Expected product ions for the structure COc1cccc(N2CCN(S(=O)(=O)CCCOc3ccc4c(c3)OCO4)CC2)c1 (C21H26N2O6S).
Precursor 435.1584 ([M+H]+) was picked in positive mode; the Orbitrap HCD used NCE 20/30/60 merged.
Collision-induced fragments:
56.0492; 3% [C3H6N+]
136.0756; 3% [C8H10NO+]
149.0596; 6% [C9H9O2+]
150.0912; 100% [C9H12NO+]
177.1023; 3% [C10H13N2O+]
191.1179; 9% [C11H15N2O+]
192.1256; 52% [C11H16N2O+]
193.1333; 2% [C11H17N2O+]
205.1336; 2%
371.1964; 2%
435.1586; 43% [C21H27N2O6S+]
